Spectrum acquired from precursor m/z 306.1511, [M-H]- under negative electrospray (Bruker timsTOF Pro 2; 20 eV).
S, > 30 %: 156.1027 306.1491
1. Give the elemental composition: C17H22FNO3
2. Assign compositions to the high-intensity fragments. 156.1027 C8H14NO2-
3. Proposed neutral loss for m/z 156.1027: C9H7FO
4. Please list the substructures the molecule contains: carboxylic acid, amide, benzene ring, piperidine, aryl fluoride
5. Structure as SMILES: O=C(O)CCC1CCCCN1C(=O)CCc1ccc(F)cc1
